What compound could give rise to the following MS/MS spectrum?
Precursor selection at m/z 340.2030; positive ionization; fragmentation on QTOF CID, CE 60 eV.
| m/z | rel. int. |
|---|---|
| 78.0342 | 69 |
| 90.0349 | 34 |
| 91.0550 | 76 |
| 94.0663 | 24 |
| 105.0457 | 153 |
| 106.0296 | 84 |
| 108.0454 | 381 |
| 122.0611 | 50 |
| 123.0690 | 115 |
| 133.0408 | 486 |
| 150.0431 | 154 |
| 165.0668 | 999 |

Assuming [M+H]+, what neutral mass results? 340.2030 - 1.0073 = 339.1957 Da.
Of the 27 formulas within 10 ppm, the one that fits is C20H25N3O2 (+3.1 ppm, RDBE 10).
Product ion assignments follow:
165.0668 C8H9N2O2+, loss of C12H17N
150.0431 C7H6N2O2+, loss of C13H20N
133.0408 C7H5N2O+, loss of C13H21NO
108.0454 C6H6NO+, loss of C14H20N2O
105.0457 C6H5N2+, loss of C14H21NO2
In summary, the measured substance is COc1ccc(CNC(=O)N2CCCC(C)(c3ccccc3)C2)cn1, of composition C20H25N3O2.
